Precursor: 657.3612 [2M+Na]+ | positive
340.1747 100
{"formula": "C16H23N5O2", "rdbe": "8", "instrument": "Bruker timsTOF Pro 2", "collision_energy": "20 eV", "ccs": "242.2"}
